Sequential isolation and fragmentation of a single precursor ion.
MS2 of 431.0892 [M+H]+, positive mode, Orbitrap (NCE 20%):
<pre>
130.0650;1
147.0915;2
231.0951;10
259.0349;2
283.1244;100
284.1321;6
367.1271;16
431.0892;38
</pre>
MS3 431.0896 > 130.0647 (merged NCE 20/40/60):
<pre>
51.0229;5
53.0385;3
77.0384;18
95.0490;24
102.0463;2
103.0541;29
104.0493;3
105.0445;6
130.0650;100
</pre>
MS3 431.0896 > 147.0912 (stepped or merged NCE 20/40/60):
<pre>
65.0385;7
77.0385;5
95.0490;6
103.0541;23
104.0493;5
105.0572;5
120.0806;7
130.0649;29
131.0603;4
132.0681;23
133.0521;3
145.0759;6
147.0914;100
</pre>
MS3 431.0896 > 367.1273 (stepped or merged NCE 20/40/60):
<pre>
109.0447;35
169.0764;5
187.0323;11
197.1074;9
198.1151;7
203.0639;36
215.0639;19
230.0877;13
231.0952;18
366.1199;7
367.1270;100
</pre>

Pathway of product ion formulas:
C21H20FN2O3S2+ -(C12H12FNO3S2)-> C9H8N+
C21H20FN2O3S2+ -(C12H9FO3S2)-> C9H11N2+
Formula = C21H19FN2O3S2
Smiles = O=C(Cc1ccc(F)cc1)Nc1ccc2c(c1)N(S(=O)(=O)c1cccs1)CCC2
